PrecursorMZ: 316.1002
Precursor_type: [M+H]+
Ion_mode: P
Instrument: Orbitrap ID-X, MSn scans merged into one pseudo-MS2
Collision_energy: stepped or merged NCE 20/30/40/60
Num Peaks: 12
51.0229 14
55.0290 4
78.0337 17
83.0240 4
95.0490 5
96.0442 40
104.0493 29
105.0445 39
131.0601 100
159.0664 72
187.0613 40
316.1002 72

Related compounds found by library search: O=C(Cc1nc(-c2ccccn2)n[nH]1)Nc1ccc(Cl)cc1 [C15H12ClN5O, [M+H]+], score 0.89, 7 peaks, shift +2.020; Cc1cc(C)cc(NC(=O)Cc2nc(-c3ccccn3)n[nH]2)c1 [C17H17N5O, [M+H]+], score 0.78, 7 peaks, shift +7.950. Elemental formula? C15H11F2N5O. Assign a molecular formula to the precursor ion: C15H12F2N5O+. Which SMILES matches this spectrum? O=C(Cc1nc(-c2ccccn2)n[nH]1)Nc1cc(F)ccc1F. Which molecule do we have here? N-(2,5-DIFLUOROPHENYL)-2-[3-(PYRIDIN-2-YL)-1H-1,2,4-TRIAZOL-5-YL]ACETAMIDE.
